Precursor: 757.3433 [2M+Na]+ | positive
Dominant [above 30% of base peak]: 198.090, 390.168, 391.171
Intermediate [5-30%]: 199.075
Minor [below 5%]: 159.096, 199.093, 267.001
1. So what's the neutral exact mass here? 367.1784
2. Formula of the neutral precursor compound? C22H25NO4
3. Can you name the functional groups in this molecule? carboxylic acid; amide; methoxy; benzene ring
4. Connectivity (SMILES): COc1cccc(C(C)(CC(=O)O)NC(=O)C2CCCc3ccccc32)c1
5. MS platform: Bruker timsTOF Pro 2
6. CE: 60 eV
7. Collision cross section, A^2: 252.3
